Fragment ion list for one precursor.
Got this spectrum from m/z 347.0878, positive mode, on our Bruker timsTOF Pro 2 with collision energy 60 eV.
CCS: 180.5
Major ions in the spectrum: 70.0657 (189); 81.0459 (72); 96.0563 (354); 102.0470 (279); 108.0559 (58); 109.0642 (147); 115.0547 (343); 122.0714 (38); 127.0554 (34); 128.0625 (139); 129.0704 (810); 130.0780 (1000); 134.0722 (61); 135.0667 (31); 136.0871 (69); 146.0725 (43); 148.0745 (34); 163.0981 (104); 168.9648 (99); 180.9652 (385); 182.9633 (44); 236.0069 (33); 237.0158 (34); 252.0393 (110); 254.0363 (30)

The [M+H]+ assignment implies a neutral mass of 347.0878 - 1.0073 = 346.0805 Da.
Allowing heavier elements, C16H19BrN4 fits at +3.5 ppm (RDBE 9).
Major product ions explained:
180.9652 C8H6Br+, loss of C8H14N4
130.0780 C10H10+, loss of C6H10BrN4
129.0704 C10H9+, loss of C6H11BrN4
128.0625 C10H8+, loss of C6H12BrN4
115.0547 C9H7+, loss of C7H13BrN4
109.0642 C5H7N3+, loss of C11H13BrN
102.0470 C8H6+, loss of C8H14BrN4
96.0563 C4H6N3+, loss of C12H14BrN
70.0657 C4H8N+, loss of C12H12BrN3
Formula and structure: C16H19BrN4; Nc1ccnc(CN2CCC(c3cccc(Br)c3)CC2)n1
